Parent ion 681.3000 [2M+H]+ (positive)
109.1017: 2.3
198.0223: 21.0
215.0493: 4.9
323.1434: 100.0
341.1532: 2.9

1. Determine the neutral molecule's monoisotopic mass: 340.1457
2. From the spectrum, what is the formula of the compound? C16H24N2O4S
3. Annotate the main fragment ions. 198.0223 C8H8NO3S+
4. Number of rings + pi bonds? 6
5. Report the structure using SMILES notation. Cc1c(C(=O)NCC2(O)CCCCCC2)cccc1S(N)(=O)=O
6. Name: N-[(1-hydroxycycloheptyl)methyl]-2-methyl-3-sulfamoylbenzamide
7. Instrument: Bruker timsTOF Pro 2
8. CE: 40 eV
9. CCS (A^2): 258.4
